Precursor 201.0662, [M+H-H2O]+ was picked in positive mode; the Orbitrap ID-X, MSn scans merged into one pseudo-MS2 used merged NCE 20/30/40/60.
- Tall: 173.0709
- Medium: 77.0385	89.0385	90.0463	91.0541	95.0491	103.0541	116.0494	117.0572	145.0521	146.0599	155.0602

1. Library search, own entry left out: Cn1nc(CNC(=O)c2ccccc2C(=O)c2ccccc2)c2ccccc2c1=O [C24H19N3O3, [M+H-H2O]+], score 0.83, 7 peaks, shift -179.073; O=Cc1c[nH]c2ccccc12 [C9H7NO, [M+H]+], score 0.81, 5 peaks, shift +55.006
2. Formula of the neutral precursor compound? C11H10N2O3
3. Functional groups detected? carboxylic acid, benzene ring
4. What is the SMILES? Cc1nn(CC(=O)O)c(=O)c2ccccc12
